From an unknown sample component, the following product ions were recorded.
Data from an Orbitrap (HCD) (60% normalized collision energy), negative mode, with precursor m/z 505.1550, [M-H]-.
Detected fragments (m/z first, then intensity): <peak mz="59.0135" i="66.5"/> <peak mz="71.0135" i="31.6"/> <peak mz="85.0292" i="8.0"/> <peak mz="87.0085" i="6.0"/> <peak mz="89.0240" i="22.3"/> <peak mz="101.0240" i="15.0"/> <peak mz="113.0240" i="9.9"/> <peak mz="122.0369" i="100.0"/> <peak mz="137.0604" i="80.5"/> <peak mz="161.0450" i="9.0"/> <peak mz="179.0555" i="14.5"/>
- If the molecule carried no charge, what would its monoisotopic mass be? 506.1636
- Which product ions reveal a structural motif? 113.0240 = hexuronic-acid or hexose ring fragment, 59.0135 = acetate or sugar cross-ring ion
- So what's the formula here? C21H30O14
- Determine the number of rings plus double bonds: 7
- Chemical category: Organic oxygen compounds > Organooxygen compounds > Carbohydrates and carbohydrate conjugates
- Give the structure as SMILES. COc1cc(O)cc(C)c1C(=O)OC1C(CO)OC(OC2C(O)C(O)C(O)C(O)C2O)C(O)C1O
